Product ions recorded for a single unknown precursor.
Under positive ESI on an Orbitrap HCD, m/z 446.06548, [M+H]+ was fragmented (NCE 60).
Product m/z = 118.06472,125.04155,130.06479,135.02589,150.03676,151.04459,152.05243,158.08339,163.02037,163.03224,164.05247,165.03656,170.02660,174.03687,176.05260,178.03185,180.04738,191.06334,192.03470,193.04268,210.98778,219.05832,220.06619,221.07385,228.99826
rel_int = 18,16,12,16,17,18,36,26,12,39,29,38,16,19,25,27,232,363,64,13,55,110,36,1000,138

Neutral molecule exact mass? 445.0587
Anyone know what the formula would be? C17H15ClF3N5O2S
Chemical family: Organoheterocyclic compounds / Thienopyrimidines
In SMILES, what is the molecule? Cc1nc2sc3c(c2c(=O)n1NC(=O)c1nn(C)c(C(F)(F)F)c1Cl)CCCC3
